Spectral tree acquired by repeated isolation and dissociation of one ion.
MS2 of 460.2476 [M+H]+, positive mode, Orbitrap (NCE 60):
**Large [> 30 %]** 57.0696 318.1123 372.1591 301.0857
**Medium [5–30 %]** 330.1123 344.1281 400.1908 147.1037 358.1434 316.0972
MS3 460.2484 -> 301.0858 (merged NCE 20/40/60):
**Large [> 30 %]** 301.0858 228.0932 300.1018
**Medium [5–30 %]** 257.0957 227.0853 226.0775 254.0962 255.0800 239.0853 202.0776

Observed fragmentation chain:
C29H34NO4+ -(C9H21NO)-> C20H13O3+
{"formula": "C29H33NO4", "class": "Terphenyls", "smiles": "CC(C)(C)c1cc(-c2cc(-c3ccc(C(=O)O)cc3)ccc2OCCO)ccc1N1CCCC1", "name": "Trifarotene"}
